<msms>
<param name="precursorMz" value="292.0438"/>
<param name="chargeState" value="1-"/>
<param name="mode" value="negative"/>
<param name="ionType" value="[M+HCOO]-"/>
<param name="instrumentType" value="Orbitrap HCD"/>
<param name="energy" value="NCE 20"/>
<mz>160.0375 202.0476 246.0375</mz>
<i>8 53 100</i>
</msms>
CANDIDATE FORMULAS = C10H8F3NO3 (-0.1 ppm), C6H7F2N7S (+1.7 ppm), C5H14FN3O3S2 (-1.9 ppm); 14 CHNOPSFCl formulas within 5 ppm
FORMULA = C10H8F3NO3
SMILES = c1c(NC(C)=O)cc(C(F)(F)F)cc1C(=O)O
